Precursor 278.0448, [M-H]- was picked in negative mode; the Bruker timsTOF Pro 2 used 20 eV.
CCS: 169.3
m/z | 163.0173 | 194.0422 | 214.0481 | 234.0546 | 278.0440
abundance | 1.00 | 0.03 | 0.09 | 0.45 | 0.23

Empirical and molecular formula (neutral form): C11H9F4NO3. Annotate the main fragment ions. 234.0546 C10H8F4NO-; 214.0481 C10H7F3NO-; 194.0422 C10H6F2NO-; 163.0173 C7H3F4-. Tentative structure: CC(NC(=O)c1cc(F)cc(C(F)(F)F)c1)C(=O)O.
